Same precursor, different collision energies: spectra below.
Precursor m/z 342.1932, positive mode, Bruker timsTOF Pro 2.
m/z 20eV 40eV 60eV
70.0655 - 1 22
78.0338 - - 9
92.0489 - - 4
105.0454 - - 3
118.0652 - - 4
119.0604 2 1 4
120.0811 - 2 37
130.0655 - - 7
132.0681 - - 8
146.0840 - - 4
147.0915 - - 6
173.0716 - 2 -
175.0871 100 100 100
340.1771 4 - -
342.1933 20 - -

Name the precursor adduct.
[M+H]+
Fragment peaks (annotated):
175.0871 C10H11N2O+; 70.0655 C4H8N+
What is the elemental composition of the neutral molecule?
C18H23N5O2
Tentative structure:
COC1CC(c2ncc[nH]2)N(C(=O)c2ccc(N3CCCC3)nc2)C1
